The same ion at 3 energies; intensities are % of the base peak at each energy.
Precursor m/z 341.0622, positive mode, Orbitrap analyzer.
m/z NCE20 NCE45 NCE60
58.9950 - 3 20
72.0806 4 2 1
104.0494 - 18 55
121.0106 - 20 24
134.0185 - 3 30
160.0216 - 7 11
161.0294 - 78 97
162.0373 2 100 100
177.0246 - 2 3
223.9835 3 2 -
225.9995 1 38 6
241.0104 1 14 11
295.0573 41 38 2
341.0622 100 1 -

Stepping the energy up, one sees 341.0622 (C14H17N2O4S2+) lose its lead to 162.0373 (C9H8NS+).
ADDUCT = [M+H]+
FRAGMENTS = 295.0573 C13H15N2O2S2+, 241.0104 C9H9N2O2S2+, 225.9995 C9H8NO2S2+, 162.0373 C9H8NS+, 161.0294 C9H7NS+, 160.0216 C9H6NS+
FORMULA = C14H16N2O4S2
SMILES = c1nc(-c2ccccc2)sc1S(=O)(=O)NC(C(=O)O)C(C)C
